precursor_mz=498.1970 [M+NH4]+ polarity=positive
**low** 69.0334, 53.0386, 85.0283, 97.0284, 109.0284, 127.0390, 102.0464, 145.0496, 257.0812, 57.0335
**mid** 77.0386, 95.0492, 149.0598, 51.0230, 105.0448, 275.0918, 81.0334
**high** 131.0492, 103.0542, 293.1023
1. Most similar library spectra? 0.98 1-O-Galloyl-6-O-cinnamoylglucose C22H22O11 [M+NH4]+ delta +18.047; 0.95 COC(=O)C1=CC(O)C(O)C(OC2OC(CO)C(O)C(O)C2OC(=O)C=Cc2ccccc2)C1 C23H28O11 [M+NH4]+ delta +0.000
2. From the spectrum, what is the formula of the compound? C23H28O11
3. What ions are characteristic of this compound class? 77.0386 = phenyl
4. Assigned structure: COC(=O)C1=CC(O)C(O)C(OC2OC(COC(=O)C=Cc3ccccc3)C(O)C(O)C2O)C1
5. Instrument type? Orbitrap ID-X, MSn scans merged into one pseudo-MS2
6. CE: NCE 15/20/40/60 merged
